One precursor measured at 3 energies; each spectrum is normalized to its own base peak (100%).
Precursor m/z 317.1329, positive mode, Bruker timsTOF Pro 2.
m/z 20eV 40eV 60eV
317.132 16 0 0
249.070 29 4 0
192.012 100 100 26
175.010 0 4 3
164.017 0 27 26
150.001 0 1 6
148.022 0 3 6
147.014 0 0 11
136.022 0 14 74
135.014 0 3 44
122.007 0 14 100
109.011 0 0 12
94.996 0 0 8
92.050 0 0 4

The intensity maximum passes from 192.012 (C9H6NO2S+) at low energy to 122.007 (C6H4NS+) at high energy.
{"adduct": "[M+H]+", "formula": "C17H20N2O2S", "smiles": "CC(C1CC1)N(C(=O)c1ccc2c(c1)SCC(=O)N2)C1CC1"}
